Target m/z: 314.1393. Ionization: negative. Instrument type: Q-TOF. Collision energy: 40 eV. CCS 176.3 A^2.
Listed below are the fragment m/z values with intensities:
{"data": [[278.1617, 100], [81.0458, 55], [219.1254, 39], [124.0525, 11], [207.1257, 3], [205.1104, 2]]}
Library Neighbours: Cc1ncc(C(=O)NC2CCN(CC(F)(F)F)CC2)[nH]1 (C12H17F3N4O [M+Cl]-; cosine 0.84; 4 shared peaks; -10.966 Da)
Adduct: [M+Cl]-
Formula: C13H21N5O2
Groups: amide; tertiary amine; piperidine; imidazole
Smiles: CNC(=O)CN1CCC(NC(=O)c2c[nH]c(C)n2)CC1
